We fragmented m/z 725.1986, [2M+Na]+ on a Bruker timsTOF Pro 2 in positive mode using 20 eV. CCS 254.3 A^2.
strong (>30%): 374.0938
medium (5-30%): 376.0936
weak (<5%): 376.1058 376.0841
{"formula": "C19H17N3O2S"}
